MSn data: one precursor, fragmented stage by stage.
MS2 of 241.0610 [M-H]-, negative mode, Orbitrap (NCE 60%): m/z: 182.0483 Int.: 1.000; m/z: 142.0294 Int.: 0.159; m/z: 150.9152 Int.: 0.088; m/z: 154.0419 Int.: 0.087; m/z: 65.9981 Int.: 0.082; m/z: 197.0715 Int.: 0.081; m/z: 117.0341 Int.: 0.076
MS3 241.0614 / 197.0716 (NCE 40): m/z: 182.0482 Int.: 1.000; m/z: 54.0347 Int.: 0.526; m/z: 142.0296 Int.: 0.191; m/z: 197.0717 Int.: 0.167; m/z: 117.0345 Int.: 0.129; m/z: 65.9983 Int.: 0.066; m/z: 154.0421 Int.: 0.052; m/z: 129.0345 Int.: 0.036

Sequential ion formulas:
C13H9N2O3-, minus CO2 gives C12H9N2O-
Empirical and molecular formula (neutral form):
C13H10N2O3
Q: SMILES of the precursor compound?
o1cc(-c2nn(C)cc2C(=O)O)c2ccccc12
